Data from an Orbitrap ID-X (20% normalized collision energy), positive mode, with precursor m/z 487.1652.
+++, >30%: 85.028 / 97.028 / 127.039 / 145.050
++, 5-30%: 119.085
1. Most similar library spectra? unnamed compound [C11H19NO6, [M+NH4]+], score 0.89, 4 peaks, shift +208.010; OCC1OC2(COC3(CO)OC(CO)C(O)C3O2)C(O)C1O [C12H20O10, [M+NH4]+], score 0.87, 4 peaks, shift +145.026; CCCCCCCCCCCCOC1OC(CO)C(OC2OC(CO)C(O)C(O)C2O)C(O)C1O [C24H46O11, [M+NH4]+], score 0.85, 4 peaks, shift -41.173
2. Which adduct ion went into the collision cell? [M+H-H2O]+
3. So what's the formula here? C18H32O16
4. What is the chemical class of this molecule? Carbohydrates and carbohydrate conjugates
5. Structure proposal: OCC1OC(OC2C(O)C(CO)OC2(CO)OC2OC(CO)C(O)C(O)C2O)C(O)C(O)C1O
6. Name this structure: Melezitose
